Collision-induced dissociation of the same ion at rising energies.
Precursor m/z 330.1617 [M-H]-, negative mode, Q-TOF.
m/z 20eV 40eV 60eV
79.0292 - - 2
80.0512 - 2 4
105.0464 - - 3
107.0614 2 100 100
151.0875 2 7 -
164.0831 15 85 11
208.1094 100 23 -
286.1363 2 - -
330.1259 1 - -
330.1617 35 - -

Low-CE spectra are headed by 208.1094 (C10H14N3O2-); high-CE spectra are headed by 107.0614 (C6H7N2-).
FRAGMENTS: 208.1094 C10H14N3O2-, 164.0831 C8H10N3O-, 107.0614 C6H7N2-
FORMULA: C18H22FN3O2
SMILES: CC1Cc2c(C(=O)N(C)CCc3ccc(F)cc3)n[nH]c2C(C)O1
